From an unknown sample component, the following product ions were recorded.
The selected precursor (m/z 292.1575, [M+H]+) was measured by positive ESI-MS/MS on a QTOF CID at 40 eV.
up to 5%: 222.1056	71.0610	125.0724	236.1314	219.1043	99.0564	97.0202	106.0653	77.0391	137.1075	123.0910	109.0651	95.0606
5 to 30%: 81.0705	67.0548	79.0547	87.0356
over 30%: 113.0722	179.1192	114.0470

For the [M+H]+ case the neutral comes to 292.1575 - 1.0073 = 291.1502 Da.
Mass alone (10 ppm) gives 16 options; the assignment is C14H18FN5O, error +2.4 ppm, RDBE 8.
Interpreting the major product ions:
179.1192 C10H15N2O+, loss of C4H4FN3
114.0470 C4H5FN3+, loss of C10H14N2O
113.0722 C5H9N2O+, loss of C9H10FN3
81.0705 C6H9+, loss of C8H10FN5O
67.0548 C5H7+, loss of C9H12FN5O
Suggested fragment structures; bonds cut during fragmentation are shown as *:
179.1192 *C1CCC(Cc2nnc(CC)o2)C1
114.0470 *Nc1ncc(F)cn1
113.0722 *Cc1nnc(CC)o1
81.0705 *CC1CCC(*)C1
ID: CCc1nnc(CC2CCC(Nc3ncc(F)cn3)C2)o1  FORMULA: C14H18FN5O
